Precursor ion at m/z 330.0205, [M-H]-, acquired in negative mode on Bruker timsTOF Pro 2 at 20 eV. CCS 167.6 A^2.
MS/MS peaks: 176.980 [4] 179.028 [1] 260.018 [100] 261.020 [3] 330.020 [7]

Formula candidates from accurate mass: C17H8F3NOS (-0.3 ppm), C9H12F3N3O3S2 (+1.7 ppm), C12H6FN7O2S (-3.0 ppm), C8H7F5N5O2P (+6.1 ppm); 91 CHNOPSFCl formulas within 10 ppm
Provide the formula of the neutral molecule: C9H12F3N3O3S2
Deduced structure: Cc1nc(N2CCC(O)(C(F)(F)F)C2)sc1S(N)(=O)=O
